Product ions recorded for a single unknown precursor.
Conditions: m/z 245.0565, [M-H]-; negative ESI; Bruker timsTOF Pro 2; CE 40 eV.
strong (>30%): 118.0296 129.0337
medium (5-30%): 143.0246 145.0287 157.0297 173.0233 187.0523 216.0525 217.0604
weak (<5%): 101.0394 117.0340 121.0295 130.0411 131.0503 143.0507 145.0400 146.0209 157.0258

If [M-H]- is correct, the neutral compound is 245.0565 + 1.0073 = 246.0638 Da.
The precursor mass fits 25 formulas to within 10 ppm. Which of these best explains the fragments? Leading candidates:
C10H12F2N2OS -0.3 ppm, 83%
C12H10N2O4 -1.1 ppm, 99%
C10H9F3N2O2 +8.8 ppm, 88%
C8H6N8O2 +9.8 ppm, 89%
Alternative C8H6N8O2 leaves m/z 187.0523 unexplained; C12H10N2O4 annotates it as C10H7N2O2-.
The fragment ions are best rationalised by C12H10N2O4 (delta -1.1 ppm, RDBE 9).
Candidate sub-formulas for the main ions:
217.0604 C11H9N2O3-, loss of carbon monoxide (CO)
216.0525 C11H8N2O3-, loss of CHO
187.0523 C10H7N2O2-, loss of C2H2O2
145.0400 C8H5N2O-, loss of C4H4O3
143.0246 C8H3N2O-, loss of C4H6O3
Cleavage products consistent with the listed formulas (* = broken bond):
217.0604 *C(=O)c1cc(-c2ccc3c(c2)OCO3)[nH]n1
216.0525 *C(=O)c1cc(-c2ccc3c(c2)OCO3)[nH]n1
187.0523 *c1cc(-c2ccc3c(c2)OCO3)[nH]n1
Conclusion: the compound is COC(=O)c1cc(-c2ccc3c(c2)OCO3)[nH]n1, formula C12H10N2O4.
